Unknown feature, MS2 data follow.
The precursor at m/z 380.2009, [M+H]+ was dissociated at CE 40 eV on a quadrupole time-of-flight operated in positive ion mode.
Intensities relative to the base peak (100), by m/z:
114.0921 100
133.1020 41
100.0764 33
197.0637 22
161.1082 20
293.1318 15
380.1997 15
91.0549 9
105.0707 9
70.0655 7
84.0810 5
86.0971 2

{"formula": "C19H29N3O3S", "smiles": "CCC(C)c1ccc(S(=O)(=O)N(CCC#N)CCN2CCOCC2)cc1"}
